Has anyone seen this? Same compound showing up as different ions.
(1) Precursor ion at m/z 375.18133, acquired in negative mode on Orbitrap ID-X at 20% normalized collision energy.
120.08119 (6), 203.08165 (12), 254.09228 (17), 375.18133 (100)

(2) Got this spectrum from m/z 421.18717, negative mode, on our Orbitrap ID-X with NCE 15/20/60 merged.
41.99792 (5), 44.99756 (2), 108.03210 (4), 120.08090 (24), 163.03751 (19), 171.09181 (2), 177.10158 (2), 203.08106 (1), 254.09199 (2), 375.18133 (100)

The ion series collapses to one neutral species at 376.1886 from 375.18133 as [M-H]-, 376.1890 from 421.18717 as [M+HCOO]-.
Proposed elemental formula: C22H24N4O2. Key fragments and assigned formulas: from the [M+HCOO]- precursor, 375.18133 C22H23N4O2-; 163.03751 C7H5N3O2-; 120.08090 C8H10N-; 108.03210 C5H4N2O-; 41.99792 CNO-. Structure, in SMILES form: Cc1cccc(C)c1NC(=O)CNC(=O)c1cnn(Cc2ccccc2)c1C.
